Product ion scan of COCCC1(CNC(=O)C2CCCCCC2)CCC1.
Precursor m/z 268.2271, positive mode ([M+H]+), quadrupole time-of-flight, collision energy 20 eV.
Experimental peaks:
268.2280/94 C16H30NO2+,236.2017/100 C15H26NO+,144.1390/81 C8H18NO+,142.1231/13 C8H16NO+,125.0962/7 C8H13O+,112.1123/16 C7H14N+,97.1013/51 C7H13+,95.0857/21 C7H11+
